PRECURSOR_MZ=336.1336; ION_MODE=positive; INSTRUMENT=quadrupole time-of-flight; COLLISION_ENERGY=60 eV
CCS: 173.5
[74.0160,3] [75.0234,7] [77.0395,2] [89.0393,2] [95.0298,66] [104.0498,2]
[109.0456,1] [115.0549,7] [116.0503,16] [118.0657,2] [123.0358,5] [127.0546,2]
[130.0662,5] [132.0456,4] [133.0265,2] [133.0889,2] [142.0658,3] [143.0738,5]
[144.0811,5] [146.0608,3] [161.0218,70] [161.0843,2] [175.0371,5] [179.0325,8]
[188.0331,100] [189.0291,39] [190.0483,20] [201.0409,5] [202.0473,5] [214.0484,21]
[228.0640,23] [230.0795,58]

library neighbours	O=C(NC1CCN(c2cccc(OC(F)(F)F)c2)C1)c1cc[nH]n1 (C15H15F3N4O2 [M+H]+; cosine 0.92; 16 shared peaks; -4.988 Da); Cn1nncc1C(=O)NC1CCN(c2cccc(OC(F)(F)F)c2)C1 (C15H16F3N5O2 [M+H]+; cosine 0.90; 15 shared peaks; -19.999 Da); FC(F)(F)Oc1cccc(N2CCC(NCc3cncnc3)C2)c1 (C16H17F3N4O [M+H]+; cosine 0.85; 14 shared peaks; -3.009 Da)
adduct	[M+H]+
candidate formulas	C14H17F4N3O2 (+1.9 ppm), C12H22F4NO3P (-3.0 ppm), C13H23Cl2N5O (-4.9 ppm), C11H24ClF2N3O2S (+5.2 ppm), C12H25F3NO2PS (-9.7 ppm); 59 CHNOPSFCl formulas within 10 ppm
formula	C14H17F4N3O2
name	3-(2-fluoroethyl)-1-{1-[3-(trifluoromethoxy)phenyl]pyrrolidin-3-yl}urea
smiles	O=C(NCCF)NC1CCN(c2cccc(OC(F)(F)F)c2)C1
